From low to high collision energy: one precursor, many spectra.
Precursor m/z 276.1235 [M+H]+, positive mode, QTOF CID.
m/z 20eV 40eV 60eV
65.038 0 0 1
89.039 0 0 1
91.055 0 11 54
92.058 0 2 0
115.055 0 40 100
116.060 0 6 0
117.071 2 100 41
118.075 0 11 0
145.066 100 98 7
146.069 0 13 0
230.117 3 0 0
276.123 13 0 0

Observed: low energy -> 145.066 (C10H9O+) base peak; high energy -> 115.055 (C9H7+) base peak.
State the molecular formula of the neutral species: C15H17NO4. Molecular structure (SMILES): O=C(O)C1CN(C(=O)c2cccc3c2CCC3)CCO1.
